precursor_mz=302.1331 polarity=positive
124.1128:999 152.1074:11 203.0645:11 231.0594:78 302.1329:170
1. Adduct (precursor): [M+H]+
2. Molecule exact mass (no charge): 301.1249
3. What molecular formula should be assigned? C16H19N3OS
4. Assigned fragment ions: 231.0594 C12H11N2OS+; 124.1128 C8H14N+
5. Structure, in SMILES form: O=C(Nc1nccc2sccc12)C(C1CC1)N1CCCC1
6. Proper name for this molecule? 2-cyclopropyl-2-(pyrrolidin-1-yl)-N-{thieno[3,2-c]pyridin-4-yl}acetamide
7. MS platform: Bruker timsTOF Pro 2
8. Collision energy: 20 eV
9. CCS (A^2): 171.9
